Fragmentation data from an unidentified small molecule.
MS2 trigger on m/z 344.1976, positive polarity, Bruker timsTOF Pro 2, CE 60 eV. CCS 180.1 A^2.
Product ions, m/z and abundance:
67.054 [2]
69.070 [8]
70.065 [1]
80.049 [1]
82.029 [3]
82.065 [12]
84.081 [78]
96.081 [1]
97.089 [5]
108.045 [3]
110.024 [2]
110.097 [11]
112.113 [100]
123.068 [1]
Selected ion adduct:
[M+H]+
Looking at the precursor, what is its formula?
C19H26N3O3+
Which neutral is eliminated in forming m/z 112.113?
C12H12N2O3
Any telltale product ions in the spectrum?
84.081 = tetrahydropyridinium (piperidine type)
Formula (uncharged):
C19H25N3O3
RDBE:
9
Which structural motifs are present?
amide; methoxy; tertiary amine; benzene ring; piperidine
What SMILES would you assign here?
O=C(c1cc(C)no1)N(c1ccccc1OC)C1CCN(CC)CC1
